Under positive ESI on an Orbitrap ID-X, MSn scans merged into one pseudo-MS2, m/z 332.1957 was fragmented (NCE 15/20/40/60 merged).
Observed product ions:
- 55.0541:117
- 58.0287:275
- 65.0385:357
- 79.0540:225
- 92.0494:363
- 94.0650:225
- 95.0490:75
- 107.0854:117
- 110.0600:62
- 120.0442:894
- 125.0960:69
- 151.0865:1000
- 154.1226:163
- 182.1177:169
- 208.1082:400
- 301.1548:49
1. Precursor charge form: [M+H]+
2. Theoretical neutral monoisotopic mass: 331.1896
3. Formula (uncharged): C18H25N3O3
4. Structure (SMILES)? CNC(=O)c1ccc(NC(=O)CNC(=O)CCC2CCCC2)cc1
